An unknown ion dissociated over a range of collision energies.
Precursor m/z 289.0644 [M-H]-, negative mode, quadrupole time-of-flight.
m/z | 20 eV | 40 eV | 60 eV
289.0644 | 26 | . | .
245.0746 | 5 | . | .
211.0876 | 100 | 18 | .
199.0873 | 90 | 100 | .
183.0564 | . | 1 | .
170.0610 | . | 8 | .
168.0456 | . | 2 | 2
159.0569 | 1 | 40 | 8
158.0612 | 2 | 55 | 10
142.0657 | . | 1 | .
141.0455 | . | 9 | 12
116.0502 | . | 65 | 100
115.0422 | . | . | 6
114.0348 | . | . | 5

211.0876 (C13H11N2O-) is most intense at low collision energy but is overtaken by 116.0502 (C8H6N-) at high collision energy.
FRAGMENTS: 211.0876 C13H11N2O-; 199.0873 C12H11N2O-; 159.0569 C9H7N2O-; 141.0455 C9H5N2-; 116.0502 C8H6N-
FORMULA: C14H14N2O3S
SMILES: O=C(NC1(C(=O)O)CCSC1)c1cccc2cc[nH]c12
